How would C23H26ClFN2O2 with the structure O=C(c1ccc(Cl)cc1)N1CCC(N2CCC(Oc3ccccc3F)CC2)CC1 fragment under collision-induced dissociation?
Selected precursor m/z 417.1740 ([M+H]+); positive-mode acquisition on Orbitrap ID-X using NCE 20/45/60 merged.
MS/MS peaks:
mz:417.1740, h:33, assignment:C23H27ClFN2O2+ | mz:222.0680, h:17, assignment:C12H13ClNO+ | mz:208.1131, h:3, assignment:C12H15FNO+ | mz:168.0208, h:2, assignment:C8H7ClNO+ | mz:138.9941, h:100 | mz:129.0097, h:2 | mz:124.1117, h:8, assignment:C8H14N+ | mz:84.0803, h:3, assignment:C5H10N+.
